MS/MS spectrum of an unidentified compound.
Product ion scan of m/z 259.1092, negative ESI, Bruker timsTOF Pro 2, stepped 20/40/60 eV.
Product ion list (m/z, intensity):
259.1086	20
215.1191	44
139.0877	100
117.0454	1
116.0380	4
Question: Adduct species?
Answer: [M-H]-
Question: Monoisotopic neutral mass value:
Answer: 260.1161
Question: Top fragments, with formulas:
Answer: 215.1191 C13H15N2O-, 139.0877 C7H11N2O-, 116.0380 C7H4N2-
Question: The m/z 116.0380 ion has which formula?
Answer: C7H4N2-
Question: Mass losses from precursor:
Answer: CO2 (carbon dioxide) to 215.1191
Question: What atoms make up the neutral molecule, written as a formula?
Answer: C14H16N2O3
Question: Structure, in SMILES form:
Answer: CC(C)(C)Cc1nc(-c2ccc(C(=O)O)cc2)no1
